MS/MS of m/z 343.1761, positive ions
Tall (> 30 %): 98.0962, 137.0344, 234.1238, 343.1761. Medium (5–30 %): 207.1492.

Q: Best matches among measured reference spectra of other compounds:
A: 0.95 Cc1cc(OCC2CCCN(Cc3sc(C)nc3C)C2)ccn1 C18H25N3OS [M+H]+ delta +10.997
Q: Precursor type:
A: [M+H]+
Q: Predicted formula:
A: C18H22N4O3
Q: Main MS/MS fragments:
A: 234.1238 C12H16N3O2+; 207.1492 C12H19N2O+; 137.0344 C6H5N2O2+; 98.0962 C6H12N+
Q: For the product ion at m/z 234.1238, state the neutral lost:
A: C6H7NO
Q: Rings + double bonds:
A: 10
Q: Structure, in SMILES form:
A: Cc1cccc(OCC2CCCN(C(=O)Cn3ncccc3=O)C2)n1
Q: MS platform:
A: Orbitrap ID-X
Q: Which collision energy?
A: NCE 20
